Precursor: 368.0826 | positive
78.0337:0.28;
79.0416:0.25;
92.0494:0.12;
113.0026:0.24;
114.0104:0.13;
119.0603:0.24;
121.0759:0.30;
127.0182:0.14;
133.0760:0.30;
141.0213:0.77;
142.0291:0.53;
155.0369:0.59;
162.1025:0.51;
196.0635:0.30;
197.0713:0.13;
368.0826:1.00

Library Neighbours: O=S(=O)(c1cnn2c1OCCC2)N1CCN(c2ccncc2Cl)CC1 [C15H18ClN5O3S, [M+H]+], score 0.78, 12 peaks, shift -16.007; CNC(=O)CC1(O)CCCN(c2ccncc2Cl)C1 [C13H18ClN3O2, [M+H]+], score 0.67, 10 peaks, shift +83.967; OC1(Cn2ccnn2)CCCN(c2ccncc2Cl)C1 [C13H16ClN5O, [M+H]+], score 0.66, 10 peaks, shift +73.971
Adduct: [M+H]+
Formula: C16H18ClN3O3S
Groups: methoxy, sulfonamide, benzene ring, pyridine, piperazine, aryl chloride
Smiles: COc1ccc(S(=O)(=O)N2CCN(c3ccncc3Cl)CC2)cc1
Name: 1-(3-chloropyridin-4-yl)-4-(4-methoxybenzenesulfonyl)piperazine
Instrument: Orbitrap ID-X, MSn scans merged into one pseudo-MS2
Collision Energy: NCE 20/40/45/60 merged
